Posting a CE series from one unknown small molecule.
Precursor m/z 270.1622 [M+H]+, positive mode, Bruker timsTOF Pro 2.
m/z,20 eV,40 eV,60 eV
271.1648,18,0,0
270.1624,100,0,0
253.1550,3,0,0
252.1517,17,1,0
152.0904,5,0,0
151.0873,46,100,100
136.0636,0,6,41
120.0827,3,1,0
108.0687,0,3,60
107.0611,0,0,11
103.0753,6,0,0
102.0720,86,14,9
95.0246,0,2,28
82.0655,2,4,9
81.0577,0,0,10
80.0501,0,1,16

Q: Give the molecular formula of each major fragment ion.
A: 252.1517 C13H19FN3O+; 136.0636 C7H8N2O+; 108.0687 C6H8N2+; 102.0720 C5H9FN+
Q: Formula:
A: C13H20FN3O2
Q: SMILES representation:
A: CC(C)(C)c1cc(C(=O)N2CC(F)CC2CO)[nH]n1
